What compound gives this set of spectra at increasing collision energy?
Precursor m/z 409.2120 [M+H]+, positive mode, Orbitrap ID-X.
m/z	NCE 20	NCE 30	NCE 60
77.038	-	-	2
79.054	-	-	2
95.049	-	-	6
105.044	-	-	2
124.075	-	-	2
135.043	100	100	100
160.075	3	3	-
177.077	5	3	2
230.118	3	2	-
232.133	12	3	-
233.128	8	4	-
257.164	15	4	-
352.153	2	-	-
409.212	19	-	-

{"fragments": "257.164 C16H21N2O+; 232.133 C14H18NO2+; 135.043 C8H7O2+", "formula": "C24H28N2O4", "smiles": "COc1ccccc1C(=O)N1CCC(COc2ccccc2C(=O)NC2CC2)CC1"}
